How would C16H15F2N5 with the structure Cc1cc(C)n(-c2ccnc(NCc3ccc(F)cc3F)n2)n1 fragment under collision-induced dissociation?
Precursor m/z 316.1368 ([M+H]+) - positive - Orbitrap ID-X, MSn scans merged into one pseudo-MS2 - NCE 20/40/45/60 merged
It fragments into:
```text
    MZ:51.0041, intensity:7
    MZ:57.0135, intensity:19
    MZ:75.0040, intensity:10
    MZ:101.0196, intensity:28
    MZ:107.0290, intensity:37, id:C7H4F+
    MZ:127.0352, intensity:100, id:C7H5F2+
    MZ:202.1088, intensity:13, id:C10H12N5+
    MZ:316.1368, intensity:21, id:C16H16F2N5+
```
